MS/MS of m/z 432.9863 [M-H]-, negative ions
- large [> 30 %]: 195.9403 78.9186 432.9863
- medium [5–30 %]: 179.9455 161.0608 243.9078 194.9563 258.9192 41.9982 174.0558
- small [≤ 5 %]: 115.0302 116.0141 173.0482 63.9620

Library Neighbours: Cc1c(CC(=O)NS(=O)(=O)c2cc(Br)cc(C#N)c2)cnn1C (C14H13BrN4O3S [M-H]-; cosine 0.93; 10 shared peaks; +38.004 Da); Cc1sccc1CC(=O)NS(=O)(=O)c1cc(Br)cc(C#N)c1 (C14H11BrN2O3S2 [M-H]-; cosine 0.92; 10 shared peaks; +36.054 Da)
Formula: C18H15BrN2O4S
Smiles: COc1cccc(C2(C(=O)NS(=O)(=O)c3cc(Br)cc(C#N)c3)CC2)c1
Instrument: Orbitrap ID-X
Collision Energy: merged NCE 20/45/60
